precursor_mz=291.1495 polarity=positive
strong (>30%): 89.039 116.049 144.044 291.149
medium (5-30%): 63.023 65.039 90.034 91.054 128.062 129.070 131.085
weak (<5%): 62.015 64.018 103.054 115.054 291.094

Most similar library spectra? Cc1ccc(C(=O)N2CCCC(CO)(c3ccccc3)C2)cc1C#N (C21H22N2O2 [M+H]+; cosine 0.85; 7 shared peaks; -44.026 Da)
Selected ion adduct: [M+H]+
What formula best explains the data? C19H18N2O
Main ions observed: 144.044 C9H6NO+, 116.049 C8H6N+, 89.039 C7H5+
Any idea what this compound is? 2-methyl-3-(3-phenylpyrrolidine-1-carbonyl)benzonitrile
Structural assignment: Cc1c(C#N)cccc1C(=O)N1CCC(c2ccccc2)C1
Instrument: Orbitrap ID-X, MSn scans merged into one pseudo-MS2
Collision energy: NCE 20/40/45/60 merged
